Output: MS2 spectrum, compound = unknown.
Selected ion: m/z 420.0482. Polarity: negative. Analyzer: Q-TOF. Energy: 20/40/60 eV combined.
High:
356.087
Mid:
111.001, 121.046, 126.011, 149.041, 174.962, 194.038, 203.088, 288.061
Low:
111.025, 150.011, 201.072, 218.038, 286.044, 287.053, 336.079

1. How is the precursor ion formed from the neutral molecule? [M-H]-
2. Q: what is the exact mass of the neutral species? 421.0551
3. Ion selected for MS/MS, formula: C20H16ClFNO4S-
4. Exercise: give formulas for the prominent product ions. 174.962 C6H4ClO2S-, 149.041 C9H6FO-, 121.046 C8H6F-, 111.001 C6H4Cl-
5. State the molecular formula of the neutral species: C20H17ClFNO4S
6. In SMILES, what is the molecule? Cc1c(CNC(=O)C2(S(=O)(=O)c3ccc(Cl)cc3)CC2)oc2ccc(F)cc12
7. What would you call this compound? 1-(4-chlorobenzenesulfonyl)-N-[(5-fluoro-3-methyl-1-benzofuran-2-yl)methyl]cyclopropane-1-carboxamide
